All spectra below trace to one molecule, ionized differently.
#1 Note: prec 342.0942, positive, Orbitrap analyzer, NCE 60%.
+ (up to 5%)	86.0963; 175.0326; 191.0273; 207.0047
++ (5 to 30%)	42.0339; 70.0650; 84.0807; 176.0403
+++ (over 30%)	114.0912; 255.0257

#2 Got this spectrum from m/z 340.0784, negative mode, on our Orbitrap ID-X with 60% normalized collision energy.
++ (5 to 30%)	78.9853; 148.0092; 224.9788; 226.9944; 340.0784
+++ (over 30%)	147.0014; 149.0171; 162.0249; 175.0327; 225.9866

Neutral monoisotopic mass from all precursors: 341.0869 from 342.0942 as [M+H]+; 341.0857 from 340.0784 as [M-H]-.
Question: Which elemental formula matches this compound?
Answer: C14H19N3O3S2
Question: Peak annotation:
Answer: from the [M+H]+ precursor, 255.0257 C10H11N2O2S2+; 176.0403 C9H8N2S+; 114.0912 C6H12NO+; 84.0807 C5H10N+; 70.0650 C4H8N+
Question: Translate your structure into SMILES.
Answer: CS(=O)(=O)c1cccc2sc(NCCN3CCOCC3)nc12
